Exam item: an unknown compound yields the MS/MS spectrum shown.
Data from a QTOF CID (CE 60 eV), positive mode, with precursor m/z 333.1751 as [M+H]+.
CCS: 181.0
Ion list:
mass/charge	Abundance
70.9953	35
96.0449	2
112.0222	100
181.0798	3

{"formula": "C17H24N4OS", "smiles": "Cc1nc(CN2CCC(Oc3ccnc(CN(C)C)c3)C2)cs1"}
